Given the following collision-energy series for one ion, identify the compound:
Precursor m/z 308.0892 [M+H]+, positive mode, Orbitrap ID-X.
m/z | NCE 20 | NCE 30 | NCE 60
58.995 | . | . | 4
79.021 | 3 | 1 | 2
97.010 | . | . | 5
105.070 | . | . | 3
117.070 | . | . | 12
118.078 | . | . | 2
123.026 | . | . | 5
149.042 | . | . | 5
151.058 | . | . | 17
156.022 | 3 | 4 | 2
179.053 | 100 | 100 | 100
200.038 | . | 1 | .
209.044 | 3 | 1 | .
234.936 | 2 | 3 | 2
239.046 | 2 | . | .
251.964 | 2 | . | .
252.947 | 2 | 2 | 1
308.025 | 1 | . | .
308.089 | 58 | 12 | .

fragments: 179.053 C10H11OS+, 151.058 C9H11S+
formula: C14H17N3OS2
smiles: c12scc(C(=O)Nc3nnc(CC)s3)c1CCC(C)C2
name: N-(5-ethyl-1,3,4-thiadiazol-2-yl)-6-methyl-4,5,6,7-tetrahydro-1-benzothiophene-3-carboxamide
